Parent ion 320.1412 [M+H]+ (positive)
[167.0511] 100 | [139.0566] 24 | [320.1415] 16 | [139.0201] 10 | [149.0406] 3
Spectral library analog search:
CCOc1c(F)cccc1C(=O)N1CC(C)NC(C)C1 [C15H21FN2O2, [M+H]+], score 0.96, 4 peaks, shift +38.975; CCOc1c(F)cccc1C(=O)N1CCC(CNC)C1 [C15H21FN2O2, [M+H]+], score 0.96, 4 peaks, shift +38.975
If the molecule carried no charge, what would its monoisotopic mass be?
319.1332
Empirical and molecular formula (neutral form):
C16H18FN3O3
Write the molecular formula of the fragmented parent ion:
C16H19FN3O3+
Q: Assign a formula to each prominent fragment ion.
167.0511 C9H8FO2+; 139.0566 C8H8FO+; 139.0201 C7H4FO2+
Top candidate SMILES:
CCOc1c(F)cccc1C(=O)N1CCC(c2nc(C)no2)C1
What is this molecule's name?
5-[1-(2-ethoxy-3-fluorobenzoyl)pyrrolidin-3-yl]-3-methyl-1,2,4-oxadiazole
Instrument:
Bruker timsTOF Pro 2
Which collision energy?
20 eV
CCS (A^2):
169.3
